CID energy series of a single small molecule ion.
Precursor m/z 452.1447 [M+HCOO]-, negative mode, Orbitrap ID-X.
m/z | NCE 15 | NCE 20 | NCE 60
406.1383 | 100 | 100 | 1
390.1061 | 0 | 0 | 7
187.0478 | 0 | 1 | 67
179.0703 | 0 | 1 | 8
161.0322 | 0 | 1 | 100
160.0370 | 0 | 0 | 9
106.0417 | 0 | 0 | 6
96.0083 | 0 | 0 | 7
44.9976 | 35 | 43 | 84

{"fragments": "406.1383 C20H19F3N3O3-", "formula": "C20H20F3N3O3", "smiles": "COc1ccc(CCC(=O)N2CCN(c3ccnc(C(F)(F)F)c3)C(=O)C2)cc1", "name": "4-[3-(4-Methoxyphenyl)propanoyl]-1-[2-(trifluoromethyl)pyridin-4-yl]piperazin-2-one"}
